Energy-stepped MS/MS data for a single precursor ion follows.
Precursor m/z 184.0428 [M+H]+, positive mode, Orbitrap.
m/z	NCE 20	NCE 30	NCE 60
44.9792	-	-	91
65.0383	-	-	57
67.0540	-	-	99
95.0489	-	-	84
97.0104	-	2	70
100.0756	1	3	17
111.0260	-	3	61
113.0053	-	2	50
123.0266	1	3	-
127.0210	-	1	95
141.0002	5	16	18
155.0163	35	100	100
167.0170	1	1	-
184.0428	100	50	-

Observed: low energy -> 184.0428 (C8H10NO2S+) base peak; high energy -> 155.0163 (C7H7O2S+) base peak.
Question: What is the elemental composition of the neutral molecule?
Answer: C8H9NO2S
Question: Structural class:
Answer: Organoheterocyclic compounds > Thienopyridines
Question: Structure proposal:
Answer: O=C(O)c1cc2c(s1)CCNC2
